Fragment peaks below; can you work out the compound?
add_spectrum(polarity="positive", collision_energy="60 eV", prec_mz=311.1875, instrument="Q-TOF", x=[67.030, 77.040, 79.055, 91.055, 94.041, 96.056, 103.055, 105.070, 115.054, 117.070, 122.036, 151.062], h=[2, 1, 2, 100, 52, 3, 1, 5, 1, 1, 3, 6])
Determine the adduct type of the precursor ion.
[M+H]+
What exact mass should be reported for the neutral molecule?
310.1794
Parent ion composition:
C18H23N4O+
Are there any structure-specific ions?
91.055 = benzyl/tropylium
Give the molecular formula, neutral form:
C18H22N4O
Ring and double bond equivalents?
10
Which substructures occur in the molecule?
amide, aniline nitrogen, benzene ring
Top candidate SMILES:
Nc1nccnc1C(=O)NC(Cc1ccccc1)C1CCCC1
